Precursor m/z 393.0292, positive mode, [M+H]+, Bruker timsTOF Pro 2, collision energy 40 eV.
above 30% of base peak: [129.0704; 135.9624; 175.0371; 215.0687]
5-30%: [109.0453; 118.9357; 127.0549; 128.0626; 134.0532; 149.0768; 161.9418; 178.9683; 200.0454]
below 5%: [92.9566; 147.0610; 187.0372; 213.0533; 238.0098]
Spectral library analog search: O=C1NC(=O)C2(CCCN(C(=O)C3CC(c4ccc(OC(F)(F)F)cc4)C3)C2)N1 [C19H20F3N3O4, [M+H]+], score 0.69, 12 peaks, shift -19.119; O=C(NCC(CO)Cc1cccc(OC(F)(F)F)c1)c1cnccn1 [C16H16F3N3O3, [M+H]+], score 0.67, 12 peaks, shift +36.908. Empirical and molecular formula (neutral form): C15H12ClF3N2O3S. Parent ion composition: C15H13ClF3N2O3S+. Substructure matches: amide; benzene ring; trifluoromethyl; aryl chloride. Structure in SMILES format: O=C(NC1CC(c2cccc(OC(F)(F)F)c2)C1)c1snc(O)c1Cl.
